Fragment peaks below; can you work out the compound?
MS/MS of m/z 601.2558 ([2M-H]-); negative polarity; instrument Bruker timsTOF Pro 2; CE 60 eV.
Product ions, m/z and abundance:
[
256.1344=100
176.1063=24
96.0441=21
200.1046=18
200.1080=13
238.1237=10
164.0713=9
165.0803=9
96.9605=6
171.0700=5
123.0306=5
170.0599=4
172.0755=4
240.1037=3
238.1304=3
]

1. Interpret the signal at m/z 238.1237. C16H16NO-
2. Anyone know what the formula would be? C17H19NO4
3. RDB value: 9
4. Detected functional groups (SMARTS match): carboxylic acid, amide, benzene ring, furan
5. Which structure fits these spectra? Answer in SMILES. CC(C)(Cc1ccccc1)C(=O)NCc1ccc(C(=O)O)o1
